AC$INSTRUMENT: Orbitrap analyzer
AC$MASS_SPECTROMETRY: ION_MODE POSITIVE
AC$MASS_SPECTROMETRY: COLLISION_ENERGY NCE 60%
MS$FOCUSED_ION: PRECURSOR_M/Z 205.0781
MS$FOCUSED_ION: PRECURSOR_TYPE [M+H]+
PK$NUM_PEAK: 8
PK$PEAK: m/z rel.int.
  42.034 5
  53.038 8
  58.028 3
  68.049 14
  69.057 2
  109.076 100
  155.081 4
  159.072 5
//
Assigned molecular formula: C8H10F2N2O2
Propose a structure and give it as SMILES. Cc1nn(C(F)F)c(C)c1CC(=O)O
Identified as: 2-[1-(difluoromethyl)-3,5-dimethyl-1H-pyrazol-4-yl]acetic acid
